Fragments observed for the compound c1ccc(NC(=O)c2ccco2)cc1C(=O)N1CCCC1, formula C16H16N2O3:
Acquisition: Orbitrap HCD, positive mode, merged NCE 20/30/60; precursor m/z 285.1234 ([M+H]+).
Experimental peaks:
* (214.050 100) (C12H8NO3+)
* (285.124 65) (C16H17N2O3+)
* (95.012 24) (C5H3O2+)
* (130.065 18) (C9H8N+)
* (55.054 15) (C4H7+)
* (158.060 11) (C10H8NO+)
* (186.055 8) (C11H8NO2+)
* (98.060 7) (C5H8NO+)
* (65.038 7)
* (131.049 4) (C9H7O+)
* (115.054 4)
* (103.054 2)
* (93.033 2)
